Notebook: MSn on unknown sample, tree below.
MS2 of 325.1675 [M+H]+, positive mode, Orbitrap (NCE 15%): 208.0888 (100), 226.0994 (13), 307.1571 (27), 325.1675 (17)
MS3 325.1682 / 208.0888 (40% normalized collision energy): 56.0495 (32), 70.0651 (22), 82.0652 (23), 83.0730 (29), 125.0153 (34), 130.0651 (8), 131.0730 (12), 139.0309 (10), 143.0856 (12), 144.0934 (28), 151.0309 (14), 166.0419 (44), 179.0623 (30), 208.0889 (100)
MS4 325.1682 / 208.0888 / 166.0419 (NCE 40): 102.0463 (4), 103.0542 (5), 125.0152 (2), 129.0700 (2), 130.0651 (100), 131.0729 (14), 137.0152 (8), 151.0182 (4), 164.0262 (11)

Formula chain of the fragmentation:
C17H26ClN2O2+, minus C5H11NO2 gives C12H15ClN+, minus C3H6 gives C9H9ClN+
{"formula": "C17H25ClN2O2", "smiles": "CC(C)CNC(=O)N1CCC(C(O)c2ccc(Cl)cc2)CC1"}
